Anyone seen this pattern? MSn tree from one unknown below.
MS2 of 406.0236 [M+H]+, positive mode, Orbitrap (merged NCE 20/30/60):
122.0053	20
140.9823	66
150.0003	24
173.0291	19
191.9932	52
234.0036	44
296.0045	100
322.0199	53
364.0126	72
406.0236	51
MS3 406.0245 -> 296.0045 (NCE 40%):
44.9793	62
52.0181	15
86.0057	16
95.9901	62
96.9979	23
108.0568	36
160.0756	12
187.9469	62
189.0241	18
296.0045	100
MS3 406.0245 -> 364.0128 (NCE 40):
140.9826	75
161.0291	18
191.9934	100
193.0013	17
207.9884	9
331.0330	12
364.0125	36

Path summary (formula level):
C18H16NO4S3+ -(C6H6S)-> C12H10NO4S2+
C18H16NO4S3+ -(C2H2O)-> C16H14NO3S3+
Question: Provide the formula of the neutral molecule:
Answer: C18H15NO4S3
Question: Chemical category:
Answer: Organoheterocyclic compounds / Thienopyridines
Question: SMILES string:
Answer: COc1ccc(S(=O)(=O)c2csc3c2NC(=O)CC3c2ccsc2)cc1
